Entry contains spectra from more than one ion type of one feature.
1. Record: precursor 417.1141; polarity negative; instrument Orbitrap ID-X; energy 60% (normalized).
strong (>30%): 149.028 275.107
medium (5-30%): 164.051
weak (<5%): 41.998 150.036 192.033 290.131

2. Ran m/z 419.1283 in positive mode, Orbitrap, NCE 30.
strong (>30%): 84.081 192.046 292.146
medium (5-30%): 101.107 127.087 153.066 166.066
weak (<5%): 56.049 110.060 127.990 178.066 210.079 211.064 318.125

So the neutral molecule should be 418.1214 from 417.1141 as [M-H]-; 418.1210 from 419.1283 as [M+H]+.
formula: C20H20ClFN4O3
fragments: from the [M-H]- precursor, 290.131 C15H17FN3O2-; 164.051 C9H7FNO-
smiles: COc1ccc(F)c2[nH]c(C(=O)NC3CCN(C(=O)c4cc(Cl)c[nH]4)CC3)cc12
name: N-[1-(4-chloro-1H-pyrrole-2-carbonyl)piperidin-4-yl]-7-fluoro-4-methoxy-1H-indole-2-carboxamide
